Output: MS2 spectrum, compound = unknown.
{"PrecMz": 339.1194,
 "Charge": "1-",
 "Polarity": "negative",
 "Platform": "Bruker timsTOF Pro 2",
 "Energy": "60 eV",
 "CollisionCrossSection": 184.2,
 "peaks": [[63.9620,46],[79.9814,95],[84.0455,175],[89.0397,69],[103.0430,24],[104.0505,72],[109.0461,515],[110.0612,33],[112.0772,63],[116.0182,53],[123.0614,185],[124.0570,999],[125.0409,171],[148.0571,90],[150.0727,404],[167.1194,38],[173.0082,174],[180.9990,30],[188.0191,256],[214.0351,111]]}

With [M-H]- as the ion type, we get M = 339.1194 + 1.0073 = 340.1267.
Of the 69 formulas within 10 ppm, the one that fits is C16H21FN2O3S (+2.9 ppm, RDBE 7).
Fragment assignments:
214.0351 C9H9FNO2S-, loss of C7H11NO
188.0191 C7H7FNO2S-, loss of C9H13NO
173.0082 C7H6FO2S-, loss of C9H14N2O
112.0772 C6H10NO-, loss of C10H10FNO2S
109.0461 C7H6F-, loss of C9H14N2O3S
104.0505 C7H6N-, loss of C9H14FNO3S
89.0397 C7H5-, loss of C9H15FN2O3S
84.0455 C4H6NO-, loss of C12H14FNO2S
79.9814 H2NO2S-, loss of C16H18FNO
Which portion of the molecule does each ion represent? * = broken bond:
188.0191 *NS(=O)(=O)c1cc(C)cc(F)c1
173.0082 *S(=O)(=O)c1cc(C)cc(F)c1
109.0461 *c1cc(C)cc(F)c1
89.0397 *c1cc(*)cc(C)c1
It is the C16H21FN2O3S compound drawn as Cc1cc(F)cc(S(=O)(=O)NC2CCN(C(=O)C3CC3)CC2)c1.
